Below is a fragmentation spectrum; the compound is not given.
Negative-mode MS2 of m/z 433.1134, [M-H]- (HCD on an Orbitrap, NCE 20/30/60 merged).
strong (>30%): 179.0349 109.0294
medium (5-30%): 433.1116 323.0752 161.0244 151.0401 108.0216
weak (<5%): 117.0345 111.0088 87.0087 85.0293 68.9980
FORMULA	C21H22O10
SMILES	O=C1C=CC(O)(C=CC(=O)OCC2OC(Oc3ccc(O)cc3)C(O)C(O)C2O)C=C1
NAME	Robustaside D
